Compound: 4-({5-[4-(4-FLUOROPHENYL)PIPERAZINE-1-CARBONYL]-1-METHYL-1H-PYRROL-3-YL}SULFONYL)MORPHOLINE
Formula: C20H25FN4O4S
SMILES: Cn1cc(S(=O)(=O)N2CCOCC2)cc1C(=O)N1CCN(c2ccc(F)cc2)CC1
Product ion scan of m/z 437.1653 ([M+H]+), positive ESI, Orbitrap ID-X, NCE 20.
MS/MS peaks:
Product m/z;INTENSITY
207.0930;15
257.0591;100
286.1354;13
287.1433;4
350.0971;5
437.1652;50
